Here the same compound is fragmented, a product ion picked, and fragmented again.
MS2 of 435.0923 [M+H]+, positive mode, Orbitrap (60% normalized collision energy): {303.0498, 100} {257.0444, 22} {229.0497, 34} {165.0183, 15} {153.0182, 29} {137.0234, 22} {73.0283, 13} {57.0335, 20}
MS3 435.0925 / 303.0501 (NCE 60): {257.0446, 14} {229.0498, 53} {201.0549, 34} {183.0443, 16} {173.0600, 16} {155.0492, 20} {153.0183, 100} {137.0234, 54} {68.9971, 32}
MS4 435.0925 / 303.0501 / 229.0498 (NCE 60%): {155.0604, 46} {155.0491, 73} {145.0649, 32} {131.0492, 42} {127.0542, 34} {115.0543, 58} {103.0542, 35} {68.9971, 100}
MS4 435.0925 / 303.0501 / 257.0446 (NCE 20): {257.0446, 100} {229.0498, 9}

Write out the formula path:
C20H19O11+, minus C5H8O4 gives C15H11O7+, minus CH2O2 gives C14H9O5+
{"formula": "C20H18O11", "np_class": "Shikimates and Phenylpropanoids; Flavonoids", "smiles": "O=c1c(OC2OC(CO)C(O)C2O)c(-c2ccc(O)c(O)c2)oc2cc(O)cc(O)c12", "name": "Avicularin"}
